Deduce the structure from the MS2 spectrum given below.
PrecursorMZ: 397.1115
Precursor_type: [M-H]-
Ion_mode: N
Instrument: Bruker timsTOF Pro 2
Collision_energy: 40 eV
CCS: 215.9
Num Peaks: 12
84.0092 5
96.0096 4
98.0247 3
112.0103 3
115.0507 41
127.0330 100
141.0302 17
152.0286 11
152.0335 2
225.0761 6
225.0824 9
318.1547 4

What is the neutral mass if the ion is [M-H]-? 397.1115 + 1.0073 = 398.1188 Da.
Elemental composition C15H22N6O3S2 (-1.8 ppm, RDBE 8), picked from 182 formulas within 10 ppm.
Can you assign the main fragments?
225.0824 C9H13N4OS-, loss of C6H8N2O2S
152.0286 C6H6N3S-, loss of C9H15N3O3S
141.0302 C5H5N2O3-, loss of C10H16N4S2
127.0330 C5H7N2S-, loss of C10H14N4O3S
115.0507 C4H7N2O2-, loss of C11H14N4OS2
Conclusion: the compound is Cc1nc(NC(=O)NCC(O)CNC(=O)Nc2nc(C)c(C)s2)sc1C, formula C15H22N6O3S2.
